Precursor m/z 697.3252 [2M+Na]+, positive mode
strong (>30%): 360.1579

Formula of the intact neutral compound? C21H23NO3. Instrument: Bruker timsTOF Pro 2. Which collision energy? 40 eV. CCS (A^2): 264.0.
